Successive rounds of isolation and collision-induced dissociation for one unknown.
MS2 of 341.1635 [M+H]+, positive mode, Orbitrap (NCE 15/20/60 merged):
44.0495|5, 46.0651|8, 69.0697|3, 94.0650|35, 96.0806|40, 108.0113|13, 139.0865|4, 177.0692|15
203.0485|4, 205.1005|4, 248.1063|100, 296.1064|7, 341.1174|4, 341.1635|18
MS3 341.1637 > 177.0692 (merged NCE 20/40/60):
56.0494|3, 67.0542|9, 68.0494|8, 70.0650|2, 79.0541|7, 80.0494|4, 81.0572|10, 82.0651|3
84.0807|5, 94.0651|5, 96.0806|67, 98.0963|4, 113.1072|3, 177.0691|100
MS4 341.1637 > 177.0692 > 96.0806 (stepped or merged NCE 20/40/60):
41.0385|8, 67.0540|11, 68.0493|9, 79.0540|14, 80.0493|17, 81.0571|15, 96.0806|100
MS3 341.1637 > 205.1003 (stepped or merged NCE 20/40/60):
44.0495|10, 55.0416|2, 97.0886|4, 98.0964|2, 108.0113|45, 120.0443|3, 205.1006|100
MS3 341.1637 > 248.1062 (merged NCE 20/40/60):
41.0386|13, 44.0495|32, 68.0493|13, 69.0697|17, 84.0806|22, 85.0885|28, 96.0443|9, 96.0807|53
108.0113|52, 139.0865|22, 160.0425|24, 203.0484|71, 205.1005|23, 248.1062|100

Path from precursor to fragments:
C15H25N4O3S+ -(C9H12N2O)-> C6H13N2O2S+ -(H3NO2S)-> C6H10N+
C15H25N4O3S+ -(C7H8N2O)-> C8H17N2O2S+
C15H25N4O3S+ -(C6H7N)-> C9H18N3O3S+
What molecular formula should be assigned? C15H24N4O3S
Assigned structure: CN(C)S(=O)(=O)N1CCC(CNC(=O)Nc2ccccc2)CC1
